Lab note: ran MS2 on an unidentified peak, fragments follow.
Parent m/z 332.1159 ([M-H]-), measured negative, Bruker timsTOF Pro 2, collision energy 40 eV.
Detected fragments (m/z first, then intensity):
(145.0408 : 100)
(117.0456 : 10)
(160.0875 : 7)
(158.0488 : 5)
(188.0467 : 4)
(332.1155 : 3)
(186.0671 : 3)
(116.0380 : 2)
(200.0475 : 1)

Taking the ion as [M-H]-, the neutral mass is 332.1159 + 1.0073 = 333.1232 Da.
Candidates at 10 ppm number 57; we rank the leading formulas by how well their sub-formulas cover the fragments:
C13H18F3N5S -1.0 ppm, 100%
C12H21Cl2N7 -1.1 ppm, 100%
C15H16FN5O3 -1.6 ppm, 100%
C18H15N5O2 +1.8 ppm, 100%
C13H16ClN9 +4.4 ppm, 100%
Candidates C18H15N5O2 and C12H21Cl2N7 share identical fragment coverage; final call C18H15N5O2 (+1.8 ppm, RDBE 14).
Assign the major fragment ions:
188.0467 C9H6N3O2-, loss of C9H8N2
186.0671 C10H8N3O-, loss of C8H6N2O
160.0875 C9H10N3-, loss of C9H4N2O2
145.0408 C8H5N2O-, loss of C10H9N3O
117.0456 C7H5N2-, loss of C11H9N3O2
These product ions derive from [nH]1ncc2cc(CCNC(=O)c3n[nH]c4ccccc4c3=O)ccc12, molecular formula C18H15N5O2.
